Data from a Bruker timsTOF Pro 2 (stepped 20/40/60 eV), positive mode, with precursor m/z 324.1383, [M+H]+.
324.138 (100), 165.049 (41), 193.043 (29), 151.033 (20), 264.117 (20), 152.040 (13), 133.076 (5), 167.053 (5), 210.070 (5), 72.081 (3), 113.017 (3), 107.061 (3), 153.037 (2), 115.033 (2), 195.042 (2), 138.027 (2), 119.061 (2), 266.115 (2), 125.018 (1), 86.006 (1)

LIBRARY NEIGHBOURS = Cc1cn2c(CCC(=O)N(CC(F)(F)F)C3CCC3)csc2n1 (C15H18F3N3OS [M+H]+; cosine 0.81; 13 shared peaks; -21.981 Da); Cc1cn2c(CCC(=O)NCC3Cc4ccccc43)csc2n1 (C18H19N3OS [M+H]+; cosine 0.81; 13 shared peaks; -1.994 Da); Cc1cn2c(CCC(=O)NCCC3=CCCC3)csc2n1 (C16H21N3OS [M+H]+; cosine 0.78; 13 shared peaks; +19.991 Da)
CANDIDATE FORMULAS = C15H18F5NO (+0.5 ppm), C15H21N3O3S (+2.0 ppm), C10H21F4N3O2S (+6.1 ppm); 42 CHNOPSFCl formulas within 10 ppm
FORMULA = C15H21N3O3S
RDBE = 7
GROUPS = ester; amide; methoxy; imidazole; thiazole
SMILES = CCC(C)(NC(=O)CCc1csc2nc(C)cn12)C(=O)OC
